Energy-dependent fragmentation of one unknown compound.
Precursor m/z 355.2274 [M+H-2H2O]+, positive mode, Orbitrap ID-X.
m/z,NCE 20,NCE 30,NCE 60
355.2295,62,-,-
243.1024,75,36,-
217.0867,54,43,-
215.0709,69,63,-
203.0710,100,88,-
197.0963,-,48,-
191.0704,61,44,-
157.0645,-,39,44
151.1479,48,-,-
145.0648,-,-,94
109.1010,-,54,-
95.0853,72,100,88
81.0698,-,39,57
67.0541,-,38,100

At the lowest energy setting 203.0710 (C12H11O3+) is the base peak; at the highest, 67.0541 (C5H7+) is.
1. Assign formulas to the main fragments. 243.1024 C15H15O3+; 217.0867 C13H13O3+; 215.0709 C13H11O3+; 203.0710 C12H11O3+; 197.0963 C14H13O+; 191.0704 C11H11O3+; 157.0645 C11H9O+; 145.0648 C10H9O+
2. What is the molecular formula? C23H34O5
3. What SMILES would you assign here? CCCCCC(O)CCC1C(O)CC2Cc3c(cccc3OCC(=O)O)CC21
4. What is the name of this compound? Treprostinil
